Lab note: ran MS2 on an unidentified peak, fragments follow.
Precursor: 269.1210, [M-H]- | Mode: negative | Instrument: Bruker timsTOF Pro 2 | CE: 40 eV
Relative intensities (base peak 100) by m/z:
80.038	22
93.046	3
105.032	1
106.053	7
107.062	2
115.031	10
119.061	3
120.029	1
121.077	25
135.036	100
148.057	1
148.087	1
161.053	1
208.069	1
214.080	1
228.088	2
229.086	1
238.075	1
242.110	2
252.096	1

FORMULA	C15H15FN4
SMILES	N#Cc1c(F)cccc1N1CCCC(c2ccn[nH]2)C1
NAME	2-fluoro-6-[3-(1H-pyrazol-5-yl)piperidin-1-yl]benzonitrile
